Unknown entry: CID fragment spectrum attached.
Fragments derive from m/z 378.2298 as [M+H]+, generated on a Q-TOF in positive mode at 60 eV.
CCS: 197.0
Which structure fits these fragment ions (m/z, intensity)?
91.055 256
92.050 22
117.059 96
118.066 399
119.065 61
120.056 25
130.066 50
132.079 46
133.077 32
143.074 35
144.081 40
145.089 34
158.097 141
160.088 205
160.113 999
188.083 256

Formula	C22H27N5O
Smiles	Cc1nc2c(cc1C(=O)N(C)Cc1ccccc1N1CCCC1)c(C)nn2C
